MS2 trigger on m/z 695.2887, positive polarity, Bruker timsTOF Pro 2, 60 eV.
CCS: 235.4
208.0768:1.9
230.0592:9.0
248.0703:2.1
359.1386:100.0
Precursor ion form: [2M+Na]+
So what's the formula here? C17H21FN2O4
Tentative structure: CN(CC(=O)N1CCCC(C(=O)O)C1)C(=O)Cc1cccc(F)c1
